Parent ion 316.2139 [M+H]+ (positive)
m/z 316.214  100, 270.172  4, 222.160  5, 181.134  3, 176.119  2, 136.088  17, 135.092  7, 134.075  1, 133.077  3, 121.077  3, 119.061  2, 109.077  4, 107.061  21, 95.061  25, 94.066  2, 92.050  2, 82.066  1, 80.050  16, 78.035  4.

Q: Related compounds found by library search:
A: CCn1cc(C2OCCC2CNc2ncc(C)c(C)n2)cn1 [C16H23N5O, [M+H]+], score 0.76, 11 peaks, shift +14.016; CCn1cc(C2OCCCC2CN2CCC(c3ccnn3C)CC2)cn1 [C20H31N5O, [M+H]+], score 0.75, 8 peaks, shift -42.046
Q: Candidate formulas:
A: C17H25N5O (+2.3 ppm), C16H30ClN3O (-3.5 ppm), C14H29N5OS (-8.4 ppm); 10 CHNOPSFCl formulas within 10 ppm
Q: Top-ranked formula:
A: C17H25N5O
Q: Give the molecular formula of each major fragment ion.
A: 136.088 C7H10N3+; 135.092 C8H11N2+; 107.061 C6H7N2+; 95.061 C5H7N2+; 80.050 C5H6N+
Q: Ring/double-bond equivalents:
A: 8
Q: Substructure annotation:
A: tertiary amine; pyridine; pyrrolidine; pyrazole
Q: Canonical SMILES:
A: CCOCC1CN(Cc2ccnc(N)c2)CC1c1cnn(C)c1
Q: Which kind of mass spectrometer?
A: Bruker timsTOF Pro 2
Q: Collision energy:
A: 20/40/60 eV combined
Q: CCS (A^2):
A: 179.5
